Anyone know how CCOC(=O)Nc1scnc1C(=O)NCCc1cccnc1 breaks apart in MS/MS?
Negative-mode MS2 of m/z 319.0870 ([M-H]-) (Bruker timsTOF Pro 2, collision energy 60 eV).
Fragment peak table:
>30%: m/z 124.9808 [C4HN2OS-]; 93.0099
5-30%: m/z 81.9761 [C3NS-]; 167.9865 [C5H2N3O2S-]; 122.9885; 90.0098
<5%: m/z 92.0503 [C6H6N-]; 180.9950
CCS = 173.3
